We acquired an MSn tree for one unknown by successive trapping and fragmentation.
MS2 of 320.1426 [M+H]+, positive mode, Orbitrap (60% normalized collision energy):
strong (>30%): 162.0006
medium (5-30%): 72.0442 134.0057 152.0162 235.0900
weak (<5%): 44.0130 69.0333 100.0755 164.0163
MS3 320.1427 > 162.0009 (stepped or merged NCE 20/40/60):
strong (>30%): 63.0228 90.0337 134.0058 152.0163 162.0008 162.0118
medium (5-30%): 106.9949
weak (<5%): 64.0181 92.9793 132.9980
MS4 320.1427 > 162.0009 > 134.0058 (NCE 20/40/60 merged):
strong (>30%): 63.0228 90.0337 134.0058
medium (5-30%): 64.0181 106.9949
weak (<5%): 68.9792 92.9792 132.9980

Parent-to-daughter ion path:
C16H22N3O2S+ -(C8H18N2O)-> C8H4NOS+ -(CO)-> C7H4NS+
- Neutral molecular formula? C16H21N3O2S
- SMILES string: CCN(CC)C(=O)c1cccc(NC(=S)NC(=O)C2CC2)c1
